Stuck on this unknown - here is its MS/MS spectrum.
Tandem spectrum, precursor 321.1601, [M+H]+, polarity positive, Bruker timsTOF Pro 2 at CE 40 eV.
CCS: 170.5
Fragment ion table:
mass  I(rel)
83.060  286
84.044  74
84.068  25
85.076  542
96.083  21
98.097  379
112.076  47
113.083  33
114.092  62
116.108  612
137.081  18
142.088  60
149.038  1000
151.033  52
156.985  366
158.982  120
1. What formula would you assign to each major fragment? 116.108 C6H14NO+; 98.097 C6H12N+; 85.076 C4H9N2+; 84.044 C4H6NO+; 83.060 C4H7N2+
2. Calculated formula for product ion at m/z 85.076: C4H9N2+
3. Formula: C12H24N4O4S
4. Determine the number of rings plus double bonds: 3
5. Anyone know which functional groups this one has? sulfonamide; urea; piperazine; morpholine
6. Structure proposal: CNC(=O)N1CCN(S(=O)(=O)N2CC(C)OC(C)C2)CC1
